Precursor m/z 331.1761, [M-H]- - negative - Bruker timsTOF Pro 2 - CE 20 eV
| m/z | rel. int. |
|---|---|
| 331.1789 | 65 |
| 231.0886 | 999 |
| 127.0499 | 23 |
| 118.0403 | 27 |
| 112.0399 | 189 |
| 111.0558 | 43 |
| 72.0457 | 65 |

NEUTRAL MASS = 332.1848
FORMULA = C17H24N4O3
FRAGMENTS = 231.0886 C11H11N4O2-; 112.0399 C5H6NO2-; 72.0457 C3H6NO-
RDBE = 8
SMILES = CN(Cc1nc(-c2cccnc2)no1)C(=O)CC(O)CC(C)(C)C
